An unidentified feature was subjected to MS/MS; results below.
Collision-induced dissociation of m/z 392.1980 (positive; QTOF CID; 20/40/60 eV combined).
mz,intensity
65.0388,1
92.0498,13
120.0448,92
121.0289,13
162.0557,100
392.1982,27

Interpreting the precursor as [M+H]+ gives M = 392.1980 - 1.0073, i.e. 391.1907 Da.
Mass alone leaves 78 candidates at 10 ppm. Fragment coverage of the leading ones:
C20H26FN3O4 0.0 ppm, 100%
C16H25N9OS +1.1 ppm, 100%
C21H30NO4P -1.3 ppm, 100%
C22H30ClNO3 -1.8 ppm, 100%
C23H25N3O3 +2.9 ppm, 100%
Candidate C23H25N3O3 preferred (+2.9 ppm, RDBE 13); candidates such as C20H26FN3O4 achieve the same coverage only with more heteroatom kinds.
Major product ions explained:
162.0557 C9H8NO2+, loss of C14H18N2O
120.0448 C7H6NO+, loss of C16H20N2O2
92.0498 C6H6N+, loss of C17H20N2O3
The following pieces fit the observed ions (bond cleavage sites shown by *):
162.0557 *C(=O)c1ccc(NC(C)=O)cc1
92.0498 *Nc1ccc(*)cc1
Annotated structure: N-{4-[4-(5-methoxy-1H-indol-3-yl)piperidine-1-carbonyl]phenyl}acetamide (C23H25N3O3), COc1ccc2[nH]cc(C3CCN(C(=O)c4ccc(NC(C)=O)cc4)CC3)c2c1
